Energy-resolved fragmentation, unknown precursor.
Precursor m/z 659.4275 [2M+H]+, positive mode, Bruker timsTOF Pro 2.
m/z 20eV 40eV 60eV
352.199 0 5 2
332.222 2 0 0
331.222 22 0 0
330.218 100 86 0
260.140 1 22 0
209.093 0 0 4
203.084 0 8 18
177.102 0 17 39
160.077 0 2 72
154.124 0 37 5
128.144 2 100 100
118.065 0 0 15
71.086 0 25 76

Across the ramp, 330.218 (C19H28N3O2+) is the base peak at the low end and 128.144 (C8H18N+) at the high end.
Question: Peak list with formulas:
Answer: 330.218 C19H28N3O2+, 260.140 C14H18N3O2+, 177.102 C10H13N2O+, 160.077 C10H10NO+, 154.124 C9H16NO+, 128.144 C8H18N+, 118.065 C8H8N+, 71.086 C5H11+
Question: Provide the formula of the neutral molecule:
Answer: C19H27N3O2
Question: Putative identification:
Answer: 3-cyclopropyl-3-(3-methylbutan-2-yl)-1-[(2-oxo-1,2,3,4-tetrahydroquinolin-4-yl)methyl]urea
Question: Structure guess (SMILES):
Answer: CC(C)C(C)N(C(=O)NCC1CC(=O)Nc2ccccc21)C1CC1
